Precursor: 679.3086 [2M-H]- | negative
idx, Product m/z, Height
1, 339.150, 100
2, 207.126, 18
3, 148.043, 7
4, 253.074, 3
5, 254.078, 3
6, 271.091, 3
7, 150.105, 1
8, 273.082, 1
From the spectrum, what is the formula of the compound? C15H24N4O3S. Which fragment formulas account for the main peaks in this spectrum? 339.150 C15H23N4O3S-, 207.126 C10H15N4O-, 148.043 C5H10NO2S-. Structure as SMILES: C(NS(=O)(=O)CCC1CC1)C1CC(=O)N(C)C1c1nccn1C. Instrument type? Bruker timsTOF Pro 2. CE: 60 eV. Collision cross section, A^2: 265.2.
